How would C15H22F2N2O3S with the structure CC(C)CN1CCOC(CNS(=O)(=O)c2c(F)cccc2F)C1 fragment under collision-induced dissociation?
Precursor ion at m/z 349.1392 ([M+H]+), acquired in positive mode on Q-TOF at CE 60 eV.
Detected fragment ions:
strong (>30%): 100.077 113.020 129.015 141.027 176.982
medium (5-30%): 82.066 88.076 101.020
weak (<5%): 80.051 85.053 86.061 93.014 98.097 112.076 112.113 156.139
